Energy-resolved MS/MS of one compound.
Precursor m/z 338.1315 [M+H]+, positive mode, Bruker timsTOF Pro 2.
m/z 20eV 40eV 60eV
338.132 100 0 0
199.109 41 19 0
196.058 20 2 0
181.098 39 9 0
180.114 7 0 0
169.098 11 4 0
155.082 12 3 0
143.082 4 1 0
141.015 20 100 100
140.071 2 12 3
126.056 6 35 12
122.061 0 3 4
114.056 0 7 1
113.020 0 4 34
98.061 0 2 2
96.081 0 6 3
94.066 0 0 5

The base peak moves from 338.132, C16H18F2N3O3+, at the lowest energy to 141.015, C7H3F2O+, at the highest.
Q: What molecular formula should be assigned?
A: C16H17F2N3O3
Q: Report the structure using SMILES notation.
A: C(=O)(c1ccc(F)cc1F)N1CC(N2CC(C(=O)NC)CC2=O)C1
